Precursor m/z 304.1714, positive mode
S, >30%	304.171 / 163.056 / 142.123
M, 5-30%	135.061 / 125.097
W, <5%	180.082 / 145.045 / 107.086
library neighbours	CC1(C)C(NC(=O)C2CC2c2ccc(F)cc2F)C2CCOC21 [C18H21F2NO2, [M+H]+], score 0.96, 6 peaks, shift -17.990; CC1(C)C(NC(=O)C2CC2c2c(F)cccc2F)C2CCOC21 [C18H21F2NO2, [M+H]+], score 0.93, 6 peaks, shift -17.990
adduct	[M+H]+
formula	C18H22FNO2
groups	amide, benzene ring, aryl fluoride
smiles	CC1(C)C(NC(=O)C2CC2c2ccc(F)cc2)C2CCOC21
instrument	Bruker timsTOF Pro 2
collision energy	20 eV
ccs	174.6
